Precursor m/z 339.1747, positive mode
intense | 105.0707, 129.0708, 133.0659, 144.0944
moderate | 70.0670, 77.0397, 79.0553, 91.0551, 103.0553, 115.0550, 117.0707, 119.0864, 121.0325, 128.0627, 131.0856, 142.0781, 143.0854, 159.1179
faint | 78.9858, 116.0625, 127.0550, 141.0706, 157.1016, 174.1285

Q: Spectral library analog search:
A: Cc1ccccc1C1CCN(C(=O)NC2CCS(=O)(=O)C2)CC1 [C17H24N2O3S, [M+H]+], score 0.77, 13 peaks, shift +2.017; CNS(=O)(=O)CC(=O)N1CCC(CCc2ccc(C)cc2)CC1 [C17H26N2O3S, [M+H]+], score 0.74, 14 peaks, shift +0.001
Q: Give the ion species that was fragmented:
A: [M+H]+
Q: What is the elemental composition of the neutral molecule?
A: C17H26N2O3S
Q: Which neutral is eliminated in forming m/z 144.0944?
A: C6H15N2O3S
Q: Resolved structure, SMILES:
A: N(CCCS(C)(=O)=O)C(=O)N1CCCC1c1cccc(C)c1C
Q: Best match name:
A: 2-(2,3-dimethylphenyl)-N-(3-methanesulfonylpropyl)pyrrolidine-1-carboxamide
Q: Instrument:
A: Bruker timsTOF Pro 2
Q: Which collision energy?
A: 60 eV
Q: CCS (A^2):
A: 178.5
